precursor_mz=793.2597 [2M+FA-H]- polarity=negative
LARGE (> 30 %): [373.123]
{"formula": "C19H22N2O4S", "instrument": "Bruker timsTOF Pro 2", "collision_energy": "20/40/60 eV combined", "ccs": "260.9"}
